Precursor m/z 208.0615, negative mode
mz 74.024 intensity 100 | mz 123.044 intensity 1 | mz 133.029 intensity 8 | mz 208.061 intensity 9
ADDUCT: [M-H]-
CANDIDATE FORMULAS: C10H11NO4 (-0.2 ppm), C8H13F2NOS (+0.9 ppm), C5H12ClN5O2 (+3.9 ppm)
FORMULA: C10H11NO4
PRECURSOR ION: C10H10NO4-
FRAGMENTS: 74.024 C2H4NO2-
CLASS: Carboxylic acids and derivatives
NAME: 4-Hydroxyphenylacetylglycine
SMILES: O=C(O)CNC(=O)Cc1ccc(O)cc1
INSTRUMENT: Orbitrap ID-X
COLLISION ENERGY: NCE 20
